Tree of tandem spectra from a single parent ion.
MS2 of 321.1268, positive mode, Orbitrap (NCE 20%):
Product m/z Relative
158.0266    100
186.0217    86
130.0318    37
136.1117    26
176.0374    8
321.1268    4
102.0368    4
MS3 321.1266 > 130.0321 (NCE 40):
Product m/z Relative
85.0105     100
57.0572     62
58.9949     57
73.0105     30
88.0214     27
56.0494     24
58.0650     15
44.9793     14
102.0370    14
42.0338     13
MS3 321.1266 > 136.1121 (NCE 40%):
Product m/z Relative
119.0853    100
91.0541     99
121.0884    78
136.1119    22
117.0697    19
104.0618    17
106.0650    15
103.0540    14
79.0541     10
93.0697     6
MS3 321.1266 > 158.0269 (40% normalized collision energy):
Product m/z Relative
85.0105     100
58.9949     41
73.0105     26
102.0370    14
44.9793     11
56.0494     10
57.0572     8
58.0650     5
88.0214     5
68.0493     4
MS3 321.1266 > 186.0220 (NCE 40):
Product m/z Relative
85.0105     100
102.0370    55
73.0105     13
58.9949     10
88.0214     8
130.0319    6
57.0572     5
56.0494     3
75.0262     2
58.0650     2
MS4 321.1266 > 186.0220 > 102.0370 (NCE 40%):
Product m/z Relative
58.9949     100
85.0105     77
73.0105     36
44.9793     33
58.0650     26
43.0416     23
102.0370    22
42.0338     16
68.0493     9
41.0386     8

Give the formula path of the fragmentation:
C16H21N2O3S+ -(C11H13NO2)-> C5H8NOS+
C16H21N2O3S+ -(C7H7NO3S)-> C9H14N+
C16H21N2O3S+ -(C10H13NO)-> C6H8NO2S+
C16H21N2O3S+ -(C9H13N)-> C7H8NO3S+ -(C3O3)-> C4H8NS+
adduct: [M+H]+
formula: C16H20N2O3S
smiles: Cc1cc(C)c(NC(=O)CN2C(=O)CSC(C)C2=O)c(C)c1
